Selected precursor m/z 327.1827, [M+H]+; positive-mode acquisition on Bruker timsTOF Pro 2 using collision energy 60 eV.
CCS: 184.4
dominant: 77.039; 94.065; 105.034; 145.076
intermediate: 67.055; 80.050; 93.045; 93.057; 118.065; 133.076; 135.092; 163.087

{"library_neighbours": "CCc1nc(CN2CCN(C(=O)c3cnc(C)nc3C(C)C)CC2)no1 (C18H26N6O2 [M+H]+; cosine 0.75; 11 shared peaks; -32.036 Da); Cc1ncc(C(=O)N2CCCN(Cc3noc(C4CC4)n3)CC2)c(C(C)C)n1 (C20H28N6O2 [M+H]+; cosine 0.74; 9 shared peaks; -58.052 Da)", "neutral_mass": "326.1743", "formula": "C18H22N4O2", "fragments": "145.076 C9H9N2+; 135.092 C8H11N2+; 105.034 C7H5O+; 94.065 C6H8N+; 77.039 C6H5+", "rdbe": "10", "smiles": "C(=O)(NCCNC(=O)c1ccccc1)c1cnc(C)nc1C(C)C"}
